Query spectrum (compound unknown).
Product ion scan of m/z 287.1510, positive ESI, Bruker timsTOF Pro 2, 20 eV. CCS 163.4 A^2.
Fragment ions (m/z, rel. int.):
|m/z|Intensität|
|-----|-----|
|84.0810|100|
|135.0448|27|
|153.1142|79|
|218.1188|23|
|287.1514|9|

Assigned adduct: [M+H]+. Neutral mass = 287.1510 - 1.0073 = 286.1437 Da.
Formula: C15H18N4O2, +2.6 ppm, RDBE 9 (one of 22 candidates at 10 ppm).
Interpreting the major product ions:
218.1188 C13H16NO2+, loss of C2H3N3
153.1142 C7H13N4+, loss of C8H6O2
135.0448 C8H7O2+, loss of C7H12N4
84.0810 C5H10N+, loss of C10H9N3O2; tetrahydropyridinium (piperidine type)
Best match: Cc1ccc(O)c(C(=O)N2CCCC(n3ccnn3)C2)c1 [C15H18N4O2]
